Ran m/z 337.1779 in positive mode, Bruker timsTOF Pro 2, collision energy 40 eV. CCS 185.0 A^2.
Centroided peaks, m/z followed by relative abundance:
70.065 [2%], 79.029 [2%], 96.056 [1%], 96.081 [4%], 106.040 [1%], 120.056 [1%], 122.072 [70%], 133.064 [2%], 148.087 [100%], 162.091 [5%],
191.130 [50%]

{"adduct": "[M+H]+", "formula": "C18H20N6O", "smiles": "CC(c1nc(-c2ccccc2)no1)N1CCN(c2ncccn2)CC1"}
